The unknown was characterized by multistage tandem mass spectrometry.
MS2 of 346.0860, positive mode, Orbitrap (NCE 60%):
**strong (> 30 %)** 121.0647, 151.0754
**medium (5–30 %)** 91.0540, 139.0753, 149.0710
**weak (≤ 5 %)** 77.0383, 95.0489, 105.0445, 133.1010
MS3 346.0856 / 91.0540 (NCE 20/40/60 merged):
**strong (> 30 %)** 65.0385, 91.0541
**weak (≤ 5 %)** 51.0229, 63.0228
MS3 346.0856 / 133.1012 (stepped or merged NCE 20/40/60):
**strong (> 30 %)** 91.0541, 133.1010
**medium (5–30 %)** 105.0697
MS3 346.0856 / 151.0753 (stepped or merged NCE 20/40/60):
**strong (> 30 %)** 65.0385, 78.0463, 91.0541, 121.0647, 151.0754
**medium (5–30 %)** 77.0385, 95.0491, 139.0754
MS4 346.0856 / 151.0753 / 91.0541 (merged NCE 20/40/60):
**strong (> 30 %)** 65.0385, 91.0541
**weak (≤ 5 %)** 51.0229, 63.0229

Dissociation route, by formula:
C16H16N3O4S+, minus C9H9N3O4S gives C7H7+
C16H16N3O4S+, minus C7H5N3O2S gives C9H11O2+, minus C2H4O2 gives C7H7+
How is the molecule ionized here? [M+H]+. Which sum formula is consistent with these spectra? C16H15N3O4S. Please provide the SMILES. COc1ccc(CNc2ncnc3c(C(=O)O)csc23)c(OC)c1.
